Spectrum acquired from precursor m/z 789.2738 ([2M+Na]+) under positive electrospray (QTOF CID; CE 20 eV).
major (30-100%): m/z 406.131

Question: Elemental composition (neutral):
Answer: C19H21N5O2S
Question: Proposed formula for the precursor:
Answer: C38H42N10NaO4S2+
Question: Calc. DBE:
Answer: 12
